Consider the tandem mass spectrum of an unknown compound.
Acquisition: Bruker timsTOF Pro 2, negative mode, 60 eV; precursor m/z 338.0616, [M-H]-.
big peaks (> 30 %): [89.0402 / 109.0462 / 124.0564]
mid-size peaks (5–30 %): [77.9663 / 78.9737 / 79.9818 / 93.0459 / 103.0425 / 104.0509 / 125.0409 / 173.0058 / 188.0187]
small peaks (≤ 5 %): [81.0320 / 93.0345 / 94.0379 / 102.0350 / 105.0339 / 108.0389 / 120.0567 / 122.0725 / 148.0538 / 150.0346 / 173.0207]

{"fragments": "188.0187 C7H7FNO2S-; 120.0567 C6H6N3-; 109.0462 C7H6F-; 93.0459 C5H5N2-; 89.0402 C7H5-; 79.9818 H2NO2S-; 78.9737 HNO2S-; 77.9663 NO2S-", "formula": "C14H14FN3O4S", "rdbe": "9", "name": "3-[1-(3-fluoro-4-methylbenzenesulfonyl)azetidin-3-yl]-1H-pyrazole-5-carboxylic acid", "smiles": "O=S(=O)(c1ccc(C)c(F)c1)N1CC(c2cc(C(=O)O)[nH]n2)C1"}
